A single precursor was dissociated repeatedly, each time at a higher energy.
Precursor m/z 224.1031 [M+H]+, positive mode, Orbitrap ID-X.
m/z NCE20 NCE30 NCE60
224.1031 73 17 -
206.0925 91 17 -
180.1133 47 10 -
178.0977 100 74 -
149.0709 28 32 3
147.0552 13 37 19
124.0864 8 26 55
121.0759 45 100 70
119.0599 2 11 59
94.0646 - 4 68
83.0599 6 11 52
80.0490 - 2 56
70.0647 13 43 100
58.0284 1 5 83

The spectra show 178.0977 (C9H12N3O+) as the strongest signal at low energy, with 70.0647 (C4H8N+) taking its place at high energy.
Formula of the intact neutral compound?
C10H13N3O3
Annotated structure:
CN1C(=O)CC(C(=O)O)C1c1cnn(C)c1
Library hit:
1-methyl-2-(1-methyl-1H-pyrazol-4-yl)-5-oxopyrrolidine-3-carboxylic acid
